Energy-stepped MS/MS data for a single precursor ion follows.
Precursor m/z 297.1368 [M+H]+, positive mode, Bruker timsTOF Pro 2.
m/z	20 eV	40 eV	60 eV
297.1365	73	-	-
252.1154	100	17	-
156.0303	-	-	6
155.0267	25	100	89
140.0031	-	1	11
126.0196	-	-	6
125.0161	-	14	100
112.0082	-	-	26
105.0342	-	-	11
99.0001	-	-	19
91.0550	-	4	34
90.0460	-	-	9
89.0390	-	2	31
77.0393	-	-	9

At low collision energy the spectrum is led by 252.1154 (C14H19ClNO+); at high energy, 125.0161 (C7H6Cl+) takes over.
Question: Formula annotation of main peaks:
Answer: 252.1154 C14H19ClNO+; 155.0267 C8H8ClO+; 140.0031 C7H5ClO+; 125.0161 C7H6Cl+; 112.0082 C6H5Cl+; 105.0342 C7H5O+; 99.0001 C5H4Cl+; 91.0550 C7H7+
Question: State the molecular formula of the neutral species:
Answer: C15H21ClN2O2
Question: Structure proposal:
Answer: C1CCC(C)(C(N)=O)N(Cc2cc(OC)ccc2Cl)C1
